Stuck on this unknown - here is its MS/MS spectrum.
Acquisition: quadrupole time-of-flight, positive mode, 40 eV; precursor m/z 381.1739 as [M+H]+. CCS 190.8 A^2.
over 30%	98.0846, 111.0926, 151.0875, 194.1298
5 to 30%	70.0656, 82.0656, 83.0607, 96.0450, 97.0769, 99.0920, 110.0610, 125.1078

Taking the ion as [M+H]+, the neutral mass is 381.1739 - 1.0073 = 380.1666 Da.
Accurate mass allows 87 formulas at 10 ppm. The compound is C18H22F2N4O3 (+1.6 ppm, 9 rings plus double bonds).
Explained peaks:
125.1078 C7H13N2+, loss of C11H10F2N2O3
111.0926 C6H11N2+, loss of C12H12F2N2O3
99.0920 C5H11N2+, loss of C13H12F2N2O3
98.0846 C5H10N2+, loss of C13H13F2N2O3
97.0769 C5H9N2+, loss of C13H14F2N2O3
83.0607 C4H7N2+, loss of C14H16F2N2O3
82.0656 C5H8N+, loss of C13H15F2N3O3
70.0656 C4H8N+, loss of C14H15F2N3O3
Formula C18H22F2N4O3 - structure Cc1cc(CN2CCN(CC(=O)Nc3ccccc3OC(F)F)CC2)on1.
